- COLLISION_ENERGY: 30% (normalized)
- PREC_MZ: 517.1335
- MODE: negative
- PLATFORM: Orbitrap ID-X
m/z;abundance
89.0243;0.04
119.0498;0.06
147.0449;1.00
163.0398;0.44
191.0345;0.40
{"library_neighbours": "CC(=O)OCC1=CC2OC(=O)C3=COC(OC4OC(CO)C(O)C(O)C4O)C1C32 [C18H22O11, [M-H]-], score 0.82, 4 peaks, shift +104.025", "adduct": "[M-H]-", "formula": "C25H26O12", "class": "Phenylpropanoids and polyketides > Cinnamic acids and derivatives", "np_class": "Terpenoids > Monoterpenoids", "name": "10-O-Coumaroyl-10-O-deacetylasperuloside", "smiles": "O=C(C=Cc1ccc(O)cc1)OCC1=CC2OC(=O)C3=COC(OC4OC(CO)C(O)C(O)C4O)C1C32"}
